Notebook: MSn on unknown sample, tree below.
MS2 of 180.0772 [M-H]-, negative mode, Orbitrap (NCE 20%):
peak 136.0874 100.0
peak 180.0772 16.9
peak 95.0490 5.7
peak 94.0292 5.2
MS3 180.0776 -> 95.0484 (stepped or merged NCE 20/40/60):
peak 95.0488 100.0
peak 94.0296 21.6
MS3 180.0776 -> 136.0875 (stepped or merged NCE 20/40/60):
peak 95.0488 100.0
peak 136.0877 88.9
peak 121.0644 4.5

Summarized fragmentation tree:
C8H10N3O2- -(C4H5O2)-> C4H5N3-
C8H10N3O2- -(CO2)-> C7H10N3-
Formula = C8H11N3O2
Smiles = Cc1nc2n(n1)CC(C(=O)O)CC2
